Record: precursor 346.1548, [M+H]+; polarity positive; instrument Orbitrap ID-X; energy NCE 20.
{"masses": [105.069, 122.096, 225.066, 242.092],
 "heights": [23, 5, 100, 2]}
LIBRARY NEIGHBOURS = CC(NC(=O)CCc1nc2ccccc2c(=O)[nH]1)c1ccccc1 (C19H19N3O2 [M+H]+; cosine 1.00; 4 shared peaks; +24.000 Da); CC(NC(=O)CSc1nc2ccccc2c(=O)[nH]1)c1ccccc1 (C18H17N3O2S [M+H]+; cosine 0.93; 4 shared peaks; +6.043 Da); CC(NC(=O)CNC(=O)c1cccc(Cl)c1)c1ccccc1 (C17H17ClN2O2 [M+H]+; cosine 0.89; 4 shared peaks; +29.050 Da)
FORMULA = C21H19N3O2
FRAGMENTS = 225.066 C13H9N2O2+; 122.096 C8H12N+; 105.069 C8H9+
RDBE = 14
SMILES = CC(NC(=O)c1ccccc1NC(=O)c1cccnc1)c1ccccc1
